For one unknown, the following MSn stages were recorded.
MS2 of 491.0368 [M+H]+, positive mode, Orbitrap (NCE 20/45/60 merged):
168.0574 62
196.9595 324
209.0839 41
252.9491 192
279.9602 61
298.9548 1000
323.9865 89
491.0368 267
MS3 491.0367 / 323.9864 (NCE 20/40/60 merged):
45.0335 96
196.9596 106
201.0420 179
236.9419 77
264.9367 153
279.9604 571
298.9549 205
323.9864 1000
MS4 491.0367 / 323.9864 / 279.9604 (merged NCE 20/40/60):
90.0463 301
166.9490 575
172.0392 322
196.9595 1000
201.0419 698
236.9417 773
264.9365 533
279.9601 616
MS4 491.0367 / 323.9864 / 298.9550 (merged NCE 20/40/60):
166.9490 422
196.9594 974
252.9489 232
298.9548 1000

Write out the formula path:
C22H21BrClN2O4+, minus C9H10ClN gives C13H11BrNO4+, minus C2H4O gives C11H7BrNO3+
1. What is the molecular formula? C22H20BrClN2O4
2. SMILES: COc1cc(Br)cc2cc(C(=O)N3CCN(c4ccc(C)c(Cl)c4)CC3)c(=O)oc12
